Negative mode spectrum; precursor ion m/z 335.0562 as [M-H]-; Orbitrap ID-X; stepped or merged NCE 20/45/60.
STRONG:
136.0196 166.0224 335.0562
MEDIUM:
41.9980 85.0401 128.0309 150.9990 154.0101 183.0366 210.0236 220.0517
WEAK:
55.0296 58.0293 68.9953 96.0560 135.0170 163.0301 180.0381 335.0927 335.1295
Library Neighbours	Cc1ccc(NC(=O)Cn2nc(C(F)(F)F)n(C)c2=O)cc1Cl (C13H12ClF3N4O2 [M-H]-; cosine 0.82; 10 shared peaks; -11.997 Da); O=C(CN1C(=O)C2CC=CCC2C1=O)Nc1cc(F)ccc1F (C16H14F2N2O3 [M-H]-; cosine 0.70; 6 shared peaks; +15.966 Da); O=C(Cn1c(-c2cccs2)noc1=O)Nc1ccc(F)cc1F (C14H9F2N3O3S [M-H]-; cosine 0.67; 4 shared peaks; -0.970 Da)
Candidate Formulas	C11H20Cl2F2N2OS (-2.0 ppm), C7H12F4N6O3S (+2.1 ppm), C11H16N2O8S (+2.2 ppm), C12H9F5N4O2 (-3.2 ppm); 58 CHNOPSFCl formulas within 5 ppm
Formula	C12H9F5N4O2
Smiles	O=C(Cn1nc(C(F)(F)F)n(C)c1=O)Nc1cc(F)ccc1F
